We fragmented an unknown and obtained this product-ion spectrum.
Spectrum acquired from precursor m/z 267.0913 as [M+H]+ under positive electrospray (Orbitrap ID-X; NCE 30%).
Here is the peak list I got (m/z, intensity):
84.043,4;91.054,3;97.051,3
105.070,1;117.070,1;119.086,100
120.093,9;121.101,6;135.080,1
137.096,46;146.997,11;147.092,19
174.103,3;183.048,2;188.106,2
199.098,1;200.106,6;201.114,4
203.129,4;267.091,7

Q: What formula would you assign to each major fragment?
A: 146.997 C2H3N4O2S+; 120.093 C9H12+; 119.086 C9H11+
Q: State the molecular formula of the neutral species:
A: C11H14N4O2S
Q: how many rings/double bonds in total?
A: 7
Q: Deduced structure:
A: Cc1cc(C)c(S(=O)(=O)Nc2ncn[nH]2)c(C)c1
